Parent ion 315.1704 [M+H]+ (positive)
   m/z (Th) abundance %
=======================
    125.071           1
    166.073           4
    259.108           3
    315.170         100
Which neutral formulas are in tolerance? C18H22N2O3 (+0.3 ppm), C11H22N8OS (-1.9 ppm), C15H26ClF3O (+2.2 ppm), C11H28ClN4O2P (-2.3 ppm), C14H26F3O2P (+2.8 ppm); 17 CHNOPSFCl formulas within 5 ppm
Top-ranked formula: C18H22N2O3
Give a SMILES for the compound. C(Oc1ccc(C(C)(C)C)cc1)C(=O)Nc1ccc(OC)nc1
Instrument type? Orbitrap ID-X
Collision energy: 20% (normalized)
